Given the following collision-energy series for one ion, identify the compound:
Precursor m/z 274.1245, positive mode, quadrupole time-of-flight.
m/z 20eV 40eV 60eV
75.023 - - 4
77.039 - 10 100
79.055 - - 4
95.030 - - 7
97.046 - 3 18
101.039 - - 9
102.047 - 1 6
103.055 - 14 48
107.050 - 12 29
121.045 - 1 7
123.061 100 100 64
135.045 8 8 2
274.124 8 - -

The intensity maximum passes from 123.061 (C8H8F+) at low energy to 77.039 (C6H5+) at high energy.
Precursor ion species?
[M+H]+
Which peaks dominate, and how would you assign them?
123.061 C8H8F+, 97.046 C6H6F+, 77.039 C6H5+
Which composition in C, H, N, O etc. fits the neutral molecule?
C16H16FNO2
Tentative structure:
Cc1ccc(F)c(CNCc2ccc(C(=O)O)cc2)c1
